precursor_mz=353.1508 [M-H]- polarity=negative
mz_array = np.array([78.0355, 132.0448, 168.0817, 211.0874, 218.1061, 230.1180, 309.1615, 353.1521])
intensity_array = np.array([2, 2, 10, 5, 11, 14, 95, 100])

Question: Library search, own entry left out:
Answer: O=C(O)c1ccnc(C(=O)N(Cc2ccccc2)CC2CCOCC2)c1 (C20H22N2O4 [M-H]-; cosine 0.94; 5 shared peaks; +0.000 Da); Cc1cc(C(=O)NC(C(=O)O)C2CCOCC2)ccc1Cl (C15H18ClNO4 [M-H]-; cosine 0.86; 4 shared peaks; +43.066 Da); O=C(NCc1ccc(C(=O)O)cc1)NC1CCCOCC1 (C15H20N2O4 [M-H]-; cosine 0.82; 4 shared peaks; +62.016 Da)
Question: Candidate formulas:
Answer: C11H24FN6O4P (0.0 ppm), C20H22N2O4 (+0.3 ppm), C15H20F2N6O2 (-9.9 ppm); 66 CHNOPSFCl formulas within 10 ppm
Question: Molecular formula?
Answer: C20H22N2O4
Question: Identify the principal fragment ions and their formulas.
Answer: 309.1615 C19H21N2O2-; 230.1180 C14H16NO2-; 218.1061 C12H14N2O2-
Question: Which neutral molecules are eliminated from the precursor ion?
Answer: CO2 (carbon dioxide) to 309.1615
Question: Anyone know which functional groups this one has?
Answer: carboxylic acid, amide, benzene ring, pyridine
Question: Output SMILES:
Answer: O=C(O)c1cc(C(=O)N(Cc2ccccc2)CC2CCOCC2)ccn1
Question: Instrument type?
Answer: Bruker timsTOF Pro 2
Question: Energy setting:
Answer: 20 eV
Question: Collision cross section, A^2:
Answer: 192.4
